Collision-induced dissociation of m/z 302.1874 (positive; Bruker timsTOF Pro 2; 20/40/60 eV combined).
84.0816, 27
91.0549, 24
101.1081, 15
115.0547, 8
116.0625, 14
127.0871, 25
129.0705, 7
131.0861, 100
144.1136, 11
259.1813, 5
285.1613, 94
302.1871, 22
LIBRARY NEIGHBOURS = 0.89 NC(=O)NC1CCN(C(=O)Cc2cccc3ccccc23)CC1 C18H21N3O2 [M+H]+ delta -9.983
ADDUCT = [M+H]+
CANDIDATE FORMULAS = C14H24FN3O3 (-0.2 ppm), C9H25ClFN7O (+2.7 ppm), C8H25FN7O2P (+3.3 ppm), C17H23N3O2 (+3.6 ppm); 17 CHNOPSFCl formulas within 10 ppm
FORMULA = C17H23N3O2
FRAGMENTS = 285.1613 C17H21N2O2+, 131.0861 C10H11+, 127.0871 C6H11N2O+, 91.0549 C7H7+, 84.0816 C5H10N+
NEUTRAL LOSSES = H3N (ammonia) to 285.1613
DIAGNOSTIC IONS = 91.0549 = benzyl/tropylium, 84.0816 = tetrahydropyridinium (piperidine type)
RDBE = 8
SMILES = C1CC(NC(N)=O)CCN1C(=O)Cc1ccc2c(c1)CCC2
